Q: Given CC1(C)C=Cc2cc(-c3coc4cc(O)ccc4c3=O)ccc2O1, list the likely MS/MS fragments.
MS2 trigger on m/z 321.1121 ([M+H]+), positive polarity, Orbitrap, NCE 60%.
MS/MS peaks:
81.033, 9
115.054, 4
137.023, 100
165.070, 4
169.065, 4
183.080, 5
195.080, 4
223.075, 6
239.070, 4
251.070, 4
279.065, 7
305.081, 6
